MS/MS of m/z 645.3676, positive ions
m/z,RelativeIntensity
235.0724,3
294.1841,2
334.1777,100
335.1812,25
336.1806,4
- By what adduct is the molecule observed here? [2M+Na]+
- what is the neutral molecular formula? C20H25NO2
- Deduce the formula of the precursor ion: C40H50N2NaO4+
- Which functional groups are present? amide; alcohol; benzene ring
- SMILES: C(=O)(C1CC1c1cccc2ccccc12)N(CC)CC(C)(C)O
- Instrument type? Bruker timsTOF Pro 2
- Which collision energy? 60 eV
- CCS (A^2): 250.7
